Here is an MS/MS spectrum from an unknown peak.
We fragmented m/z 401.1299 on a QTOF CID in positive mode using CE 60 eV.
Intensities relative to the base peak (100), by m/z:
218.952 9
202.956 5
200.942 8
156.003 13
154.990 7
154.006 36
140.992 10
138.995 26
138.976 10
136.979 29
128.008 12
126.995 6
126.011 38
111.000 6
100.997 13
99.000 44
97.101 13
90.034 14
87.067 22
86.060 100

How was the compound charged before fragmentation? [M+H]+
Neutral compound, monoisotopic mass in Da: 400.1224
Formula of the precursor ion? C18H26ClN2O4S+
Which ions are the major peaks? 200.942 C7H2ClO3S+; 154.006 C7H5ClNO+; 138.995 C7H4ClO+; 136.979 C7H2ClO+; 126.011 C6H5ClN+; 97.101 C7H13+; 87.067 C4H9NO+; 86.060 C4H8NO+
Q: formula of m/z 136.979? C7H2ClO+
Q: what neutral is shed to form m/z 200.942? C11H24N2O
Which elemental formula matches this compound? C18H25ClN2O4S
Sum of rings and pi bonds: 7
Detected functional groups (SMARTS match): amide; sulfonamide; benzene ring; morpholine; aryl chloride
Predicted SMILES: CC1CCCCC1NC(=O)c1cc(S(=O)(=O)N2CCOCC2)ccc1Cl
